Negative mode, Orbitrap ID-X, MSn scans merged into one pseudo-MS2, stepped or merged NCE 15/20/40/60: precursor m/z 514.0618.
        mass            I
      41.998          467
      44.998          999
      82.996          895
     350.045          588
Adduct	[M+HCOO]-
Formula	C21H18F3NO4S2
Rdbe	12
Smiles	O=C(c1cccs1)N(Cc1ccc(-c2cccc(C(F)(F)F)c2)o1)C1CCS(=O)(=O)C1
